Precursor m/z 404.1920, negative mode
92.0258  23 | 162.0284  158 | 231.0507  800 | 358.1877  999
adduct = [M+HCOO]-
neutral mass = 359.1933
formula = C16H24F3N5O
fragments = 358.1877 C16H23F3N5O-; 231.0507 C8H6F3N4O-; 162.0284 C5H3F3N3-
rdbe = 6
groups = urea, pyrimidine, trifluoromethyl
smiles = CC1(C)CCCN(C(=O)NCCNc2nccc(C(F)(F)F)n2)CC1
instrument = Bruker timsTOF Pro 2
collision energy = stepped 20/40/60 eV
ccs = 193.4
